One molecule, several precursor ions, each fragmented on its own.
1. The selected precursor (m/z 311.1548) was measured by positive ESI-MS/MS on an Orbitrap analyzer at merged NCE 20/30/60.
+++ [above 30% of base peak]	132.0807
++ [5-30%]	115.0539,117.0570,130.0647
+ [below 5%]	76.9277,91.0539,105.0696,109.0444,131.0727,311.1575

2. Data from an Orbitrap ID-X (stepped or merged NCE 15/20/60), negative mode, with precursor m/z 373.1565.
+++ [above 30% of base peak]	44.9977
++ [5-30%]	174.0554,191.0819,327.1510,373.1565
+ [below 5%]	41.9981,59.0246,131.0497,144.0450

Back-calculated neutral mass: 328.1581 from 311.1548 as [M+H-H2O]+, 328.1583 from 373.1565 as [M+HCOO]-.
What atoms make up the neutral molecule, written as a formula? C19H21FN2O2. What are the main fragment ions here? from the [M+H-H2O]+ precursor, 132.0807 C9H10N+, 130.0647 C9H8N+, 117.0570 C8H7N+, 115.0539 C9H7+. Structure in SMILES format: c1(F)ccccc1CC(C)NC(=O)NC1Cc2ccccc2C1O.
